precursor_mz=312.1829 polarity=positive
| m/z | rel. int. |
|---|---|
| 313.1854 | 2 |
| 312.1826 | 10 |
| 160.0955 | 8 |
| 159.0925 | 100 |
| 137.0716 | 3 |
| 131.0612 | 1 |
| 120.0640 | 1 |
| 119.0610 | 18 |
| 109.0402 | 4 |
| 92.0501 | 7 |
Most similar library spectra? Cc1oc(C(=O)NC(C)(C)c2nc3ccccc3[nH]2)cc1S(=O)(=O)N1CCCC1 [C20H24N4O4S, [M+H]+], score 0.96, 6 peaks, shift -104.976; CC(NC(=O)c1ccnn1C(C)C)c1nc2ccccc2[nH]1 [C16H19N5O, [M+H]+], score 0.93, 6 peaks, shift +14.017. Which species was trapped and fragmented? [M+H]+. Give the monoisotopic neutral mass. 311.1746. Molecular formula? C17H21N5O. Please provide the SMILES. C(C)n1nc(C)cc1C(=O)NC(C)(C)c1nc2ccccc2[nH]1. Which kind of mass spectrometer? Bruker timsTOF Pro 2. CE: stepped 20/40/60 eV. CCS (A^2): 181.4.
